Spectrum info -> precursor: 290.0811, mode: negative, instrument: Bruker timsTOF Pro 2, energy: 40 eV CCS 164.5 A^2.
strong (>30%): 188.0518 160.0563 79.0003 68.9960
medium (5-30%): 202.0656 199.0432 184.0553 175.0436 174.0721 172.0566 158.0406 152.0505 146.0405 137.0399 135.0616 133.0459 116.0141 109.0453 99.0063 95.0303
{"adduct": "[M-H]-", "formula": "C13H13F4NO2", "groups": "amide, benzene ring, trifluoromethyl, aryl fluoride", "smiles": "O=C(COCC(F)(F)F)NC1CC1c1cccc(F)c1", "name": "N-[2-(3-fluorophenyl)cyclopropyl]-2-(2,2,2-trifluoroethoxy)acetamide"}
